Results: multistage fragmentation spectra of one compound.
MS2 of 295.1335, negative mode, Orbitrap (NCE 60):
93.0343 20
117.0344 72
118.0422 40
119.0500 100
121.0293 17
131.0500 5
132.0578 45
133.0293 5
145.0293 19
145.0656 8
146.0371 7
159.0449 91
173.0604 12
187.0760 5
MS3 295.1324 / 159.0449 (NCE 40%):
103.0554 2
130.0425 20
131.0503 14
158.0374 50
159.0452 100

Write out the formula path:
C19H19O3-, minus C9H12O gives C10H7O2-
Q: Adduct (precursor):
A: [M-H]-
Q: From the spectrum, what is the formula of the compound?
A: C19H20O3
Q: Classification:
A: Diarylheptanoids / Linear diarylheptanoids
Q: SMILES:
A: O=C(C=Cc1ccc(O)cc1)CCCCc1ccc(O)cc1
